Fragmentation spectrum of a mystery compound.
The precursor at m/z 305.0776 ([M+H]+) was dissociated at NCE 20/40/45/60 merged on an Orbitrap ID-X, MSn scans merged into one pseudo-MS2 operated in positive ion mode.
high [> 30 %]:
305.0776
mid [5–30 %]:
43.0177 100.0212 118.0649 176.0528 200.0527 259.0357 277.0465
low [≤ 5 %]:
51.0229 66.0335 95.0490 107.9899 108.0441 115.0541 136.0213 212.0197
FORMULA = C15H16N2OS2
SMILES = CCSc1nc(=S)n(-c2ccccc2)c(C)c1C(C)=O
